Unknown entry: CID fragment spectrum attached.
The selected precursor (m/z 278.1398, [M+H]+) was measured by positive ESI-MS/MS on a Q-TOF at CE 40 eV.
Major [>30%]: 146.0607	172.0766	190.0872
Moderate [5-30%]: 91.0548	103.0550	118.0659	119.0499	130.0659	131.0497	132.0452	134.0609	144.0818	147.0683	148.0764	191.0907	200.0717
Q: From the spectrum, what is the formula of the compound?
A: C15H19NO4
Q: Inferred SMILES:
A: CC(C)OC(=O)C(C)(O)CN1Cc2ccccc2C1=O
Q: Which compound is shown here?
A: propan-2-yl 2-hydroxy-2-methyl-3-(1-oxo-2,3-dihydro-1H-isoindol-2-yl)propanoate
